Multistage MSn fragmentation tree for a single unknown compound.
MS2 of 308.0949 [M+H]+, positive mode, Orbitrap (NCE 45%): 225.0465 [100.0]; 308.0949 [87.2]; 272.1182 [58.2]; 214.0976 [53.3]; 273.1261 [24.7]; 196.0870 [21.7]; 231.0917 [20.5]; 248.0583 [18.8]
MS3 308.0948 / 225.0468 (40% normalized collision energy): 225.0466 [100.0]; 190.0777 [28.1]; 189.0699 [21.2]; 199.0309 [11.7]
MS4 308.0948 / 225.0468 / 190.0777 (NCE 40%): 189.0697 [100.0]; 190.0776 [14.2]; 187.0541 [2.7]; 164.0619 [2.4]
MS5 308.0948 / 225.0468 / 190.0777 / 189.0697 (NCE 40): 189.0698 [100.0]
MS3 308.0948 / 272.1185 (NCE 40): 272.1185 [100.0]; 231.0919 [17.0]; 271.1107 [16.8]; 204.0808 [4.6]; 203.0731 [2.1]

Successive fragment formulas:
C18H15ClN3+, minus C3H5N3 gives C15H10Cl+, minus Cl gives C15H10+, minus H gives C15H9+
C18H15ClN3+, minus ClH gives C18H14N3+
- Identify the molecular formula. C18H14ClN3
- Proposed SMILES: Cc1nnc2n1-c1ccccc1C(c1ccc(Cl)cc1)=CC2
